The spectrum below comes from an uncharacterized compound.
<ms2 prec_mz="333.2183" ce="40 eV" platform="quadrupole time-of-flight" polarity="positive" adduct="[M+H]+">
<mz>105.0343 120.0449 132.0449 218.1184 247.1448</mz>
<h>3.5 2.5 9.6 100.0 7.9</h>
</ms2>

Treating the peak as [M+H]+ leaves a neutral of 333.2183 - 1.0073 = 332.2110 Da.
19 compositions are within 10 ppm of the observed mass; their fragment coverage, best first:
C19H28N2O3 +3.1 ppm, 100%
C9H26F2N8O3 +4.3 ppm, 87%
C14H29ClN6O +5.7 ppm, 87%
C12H25FN8O2 +7.7 ppm, 87%
Most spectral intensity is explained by C19H28N2O3; it sits at +3.1 ppm with RDBE 7.
Fragment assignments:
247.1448 C14H19N2O2+, loss of C5H10O
218.1184 C13H16NO2+, loss of C6H13NO
132.0449 C8H6NO+, loss of C11H23NO2
105.0343 C7H5O+, loss of C12H24N2O2; benzoyl
Assigned: 4-(2,6-dimethylmorpholine-4-carbonyl)-N-[2-(oxolan-2-yl)ethyl]aniline / C19H28N2O3 / CC1CN(C(=O)c2ccc(NCCC3CCCO3)cc2)CC(C)O1
